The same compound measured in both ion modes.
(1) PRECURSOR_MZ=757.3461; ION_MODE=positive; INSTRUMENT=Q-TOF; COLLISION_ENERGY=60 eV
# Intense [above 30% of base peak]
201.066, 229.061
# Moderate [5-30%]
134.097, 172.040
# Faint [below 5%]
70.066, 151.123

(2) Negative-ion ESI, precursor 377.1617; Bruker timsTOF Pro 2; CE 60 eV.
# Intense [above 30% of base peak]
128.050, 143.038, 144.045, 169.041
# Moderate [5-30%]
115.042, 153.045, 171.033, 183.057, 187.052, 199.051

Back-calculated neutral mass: 378.1694 from 757.3461 as [2M+H]+, 378.1690 from 377.1617 as [M-H]-.
Question: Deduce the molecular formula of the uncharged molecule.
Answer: C21H22N4O3
Question: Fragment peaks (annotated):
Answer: from the [M-H]- precursor, 199.051 C11H7N2O2-, 183.057 C11H7N2O-, 169.041 C10H5N2O-, 144.045 C9H6NO-, 128.050 C9H6N-
Question: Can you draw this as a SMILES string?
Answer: Cn1cccc1C1CCCN1C(=O)CNC(=O)c1cnc2ccccc2c1O
